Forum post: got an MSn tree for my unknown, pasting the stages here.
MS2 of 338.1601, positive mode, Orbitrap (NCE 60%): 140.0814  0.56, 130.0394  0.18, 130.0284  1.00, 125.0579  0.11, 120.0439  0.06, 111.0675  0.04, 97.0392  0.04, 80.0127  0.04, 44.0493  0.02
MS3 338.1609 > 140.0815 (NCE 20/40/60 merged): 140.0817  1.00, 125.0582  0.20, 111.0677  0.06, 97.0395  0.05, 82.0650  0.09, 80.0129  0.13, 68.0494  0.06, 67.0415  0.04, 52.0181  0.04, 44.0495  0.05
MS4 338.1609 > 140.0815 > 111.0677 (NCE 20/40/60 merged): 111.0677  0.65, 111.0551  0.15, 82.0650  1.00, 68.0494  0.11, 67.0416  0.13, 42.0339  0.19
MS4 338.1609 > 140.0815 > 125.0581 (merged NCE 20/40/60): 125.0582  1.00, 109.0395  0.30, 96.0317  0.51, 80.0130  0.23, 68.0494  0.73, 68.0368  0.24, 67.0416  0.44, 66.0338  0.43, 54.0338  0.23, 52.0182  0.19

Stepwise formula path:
C18H20N5O2+ -(C12H10N2O)-> C6H10N3O+ -(HN2)-> C6H9NO+
C18H20N5O2+ -(C12H10N2O)-> C6H10N3O+ -(CH3)-> C5H7N3O+
Adduct	[M+H]+
Formula	C18H19N5O2
Smiles	CN(C)c1ccc(OC2CCN(C(=O)c3cccc(C#N)c3)C2)nn1
